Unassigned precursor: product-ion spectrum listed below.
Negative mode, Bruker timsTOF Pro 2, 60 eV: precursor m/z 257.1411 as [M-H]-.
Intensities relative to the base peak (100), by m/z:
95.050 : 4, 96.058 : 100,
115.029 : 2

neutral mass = 258.1481
formula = C14H18N4O
smiles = Cc1ccc(NC(=O)CCn2nc(C)nc2C)cc1
